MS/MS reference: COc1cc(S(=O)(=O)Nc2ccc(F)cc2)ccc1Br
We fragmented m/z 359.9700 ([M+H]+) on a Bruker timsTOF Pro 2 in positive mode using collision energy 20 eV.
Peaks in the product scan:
111.048 <100>; 184.960 <16> C7H6BrO+; 197.039 <3>; 200.958 <16>; 248.920 <45> C7H6BrO3S+
Ion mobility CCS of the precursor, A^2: 164.6
